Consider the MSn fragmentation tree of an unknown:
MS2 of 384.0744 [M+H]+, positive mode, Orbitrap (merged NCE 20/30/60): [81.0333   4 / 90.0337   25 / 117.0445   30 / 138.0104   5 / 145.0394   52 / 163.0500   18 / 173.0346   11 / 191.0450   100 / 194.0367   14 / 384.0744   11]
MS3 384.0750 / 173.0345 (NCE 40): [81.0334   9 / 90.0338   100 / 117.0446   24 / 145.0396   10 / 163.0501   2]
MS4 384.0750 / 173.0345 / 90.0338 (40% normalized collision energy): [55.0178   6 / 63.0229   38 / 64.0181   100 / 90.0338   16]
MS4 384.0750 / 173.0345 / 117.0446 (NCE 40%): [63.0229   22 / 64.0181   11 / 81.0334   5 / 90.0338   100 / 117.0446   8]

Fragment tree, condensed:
C19H15ClN3O4+, minus C10H10ClNO2 gives C9H5N2O2+, minus C3HNO2 gives C6H4N+
C19H15ClN3O4+, minus C10H10ClNO2 gives C9H5N2O2+, minus C2O2 gives C7H5N2+
{"formula": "C19H14ClN3O4", "smiles": "c1(C(=O)OC2CCN(c3ccccc3Cl)C2=O)n[nH]c(=O)c2ccccc12"}
